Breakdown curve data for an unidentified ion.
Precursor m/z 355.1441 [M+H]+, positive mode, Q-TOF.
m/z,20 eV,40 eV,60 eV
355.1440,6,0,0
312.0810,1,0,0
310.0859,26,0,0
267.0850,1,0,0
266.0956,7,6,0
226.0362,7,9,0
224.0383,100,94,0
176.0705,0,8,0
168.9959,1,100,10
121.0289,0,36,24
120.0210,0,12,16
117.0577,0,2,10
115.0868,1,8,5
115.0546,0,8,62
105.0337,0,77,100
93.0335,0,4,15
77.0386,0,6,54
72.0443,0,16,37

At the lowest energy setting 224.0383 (C10H10NO3S+) is the base peak; at the highest, 105.0337 (C7H5O+) is.
Question: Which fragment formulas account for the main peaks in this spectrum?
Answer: 310.0859 C13H16N3O4S+, 224.0383 C10H10NO3S+, 168.9959 C7H5O3S+, 117.0577 C8H7N+, 105.0337 C7H5O+, 77.0386 C6H5+, 72.0443 C3H6NO+
Question: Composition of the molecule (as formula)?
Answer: C15H22N4O4S
Question: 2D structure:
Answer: O=C(NCCNC(=O)c1cccc(S(=O)(=O)NCC=C)c1)N(C)C
